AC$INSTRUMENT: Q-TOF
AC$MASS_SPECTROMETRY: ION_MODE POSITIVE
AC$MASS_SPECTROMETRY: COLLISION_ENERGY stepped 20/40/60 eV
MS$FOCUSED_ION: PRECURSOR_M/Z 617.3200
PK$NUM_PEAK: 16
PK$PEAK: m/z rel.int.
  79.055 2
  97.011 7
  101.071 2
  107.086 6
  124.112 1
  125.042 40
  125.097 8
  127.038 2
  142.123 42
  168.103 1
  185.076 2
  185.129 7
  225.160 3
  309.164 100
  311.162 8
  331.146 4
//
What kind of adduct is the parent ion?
[2M+H]+
Neutral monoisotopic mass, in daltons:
308.1558
What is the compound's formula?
C16H24N2O2S
Annotate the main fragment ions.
142.123 C8H16NO+; 125.097 C8H13O+; 125.042 C7H9S+
SMILES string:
CCC(NC(=O)NC1CCCC2OCCC12)c1cccs1
